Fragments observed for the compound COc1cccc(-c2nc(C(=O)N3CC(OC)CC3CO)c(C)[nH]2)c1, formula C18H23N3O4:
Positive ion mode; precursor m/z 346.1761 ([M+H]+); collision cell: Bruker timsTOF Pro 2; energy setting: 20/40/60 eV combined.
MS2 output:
m/z 114.0918 / 13 = C6H12NO+, 132.1024 / 10 = C6H14NO2+, 160.0763 / 22, 200.0590 / 9 = C11H8N2O2+, 215.0828 / 100 = C12H11N2O2+, 233.0928 / 20, 328.1667 / 9 = C18H22N3O3+, 346.1765 / 37 = C18H24N3O4+.
Collision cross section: 185.9
